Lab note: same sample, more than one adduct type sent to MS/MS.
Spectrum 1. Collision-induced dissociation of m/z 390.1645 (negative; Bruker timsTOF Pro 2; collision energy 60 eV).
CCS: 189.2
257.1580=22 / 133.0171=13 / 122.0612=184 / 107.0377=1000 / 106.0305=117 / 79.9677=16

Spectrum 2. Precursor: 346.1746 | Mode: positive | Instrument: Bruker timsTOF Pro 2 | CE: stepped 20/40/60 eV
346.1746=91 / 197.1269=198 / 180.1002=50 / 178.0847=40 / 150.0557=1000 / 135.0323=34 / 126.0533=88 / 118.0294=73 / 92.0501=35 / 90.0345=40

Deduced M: 345.1663 from 390.1645 as [M+HCOO]-, 345.1673 from 346.1746 as [M+H]+.
Give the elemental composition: C16H22F3N3O2. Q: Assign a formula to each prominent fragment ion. from the [M+HCOO]- precursor, 122.0612 C7H8NO-, 107.0377 C6H5NO-. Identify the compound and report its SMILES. COc1ccc(CC(=O)NCC2CCCN(CC(F)(F)F)C2)nc1.
